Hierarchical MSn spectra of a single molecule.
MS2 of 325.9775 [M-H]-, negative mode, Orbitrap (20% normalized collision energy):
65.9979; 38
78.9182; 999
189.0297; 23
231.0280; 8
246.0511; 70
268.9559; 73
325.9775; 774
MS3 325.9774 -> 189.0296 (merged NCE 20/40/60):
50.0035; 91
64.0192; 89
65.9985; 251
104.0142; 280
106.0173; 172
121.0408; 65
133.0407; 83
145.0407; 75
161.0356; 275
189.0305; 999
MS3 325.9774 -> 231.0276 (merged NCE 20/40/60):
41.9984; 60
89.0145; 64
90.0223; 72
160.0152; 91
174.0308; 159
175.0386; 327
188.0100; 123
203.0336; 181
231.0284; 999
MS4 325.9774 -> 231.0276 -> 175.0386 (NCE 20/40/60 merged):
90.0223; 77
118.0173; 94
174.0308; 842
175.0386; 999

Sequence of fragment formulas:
C11H9BrN3O4- -(CH4Br)-> C10H5N3O4- -(C2O2)-> C8H5N3O2-
formula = C11H10BrN3O4
smiles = Cn1c(NC(=O)c2ccc(Br)o2)cc(=O)n(C)c1=O
